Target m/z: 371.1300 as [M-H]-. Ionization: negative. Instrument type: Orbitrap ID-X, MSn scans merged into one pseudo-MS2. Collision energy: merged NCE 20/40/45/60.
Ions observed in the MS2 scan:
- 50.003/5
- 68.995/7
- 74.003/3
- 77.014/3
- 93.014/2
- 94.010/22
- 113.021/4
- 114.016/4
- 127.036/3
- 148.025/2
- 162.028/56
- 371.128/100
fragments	162.028 C5H3F3N3-; 114.016 C5H2F2N-; 68.995 CF3-
formula	C17H17F5N4
rdbe	9
groups	tertiary amine, benzene ring, piperidine, trifluoromethyl, aryl fluoride
smiles	Fc1ccc(CN2CCC(Nc3ccc(C(F)(F)F)nn3)CC2)cc1F
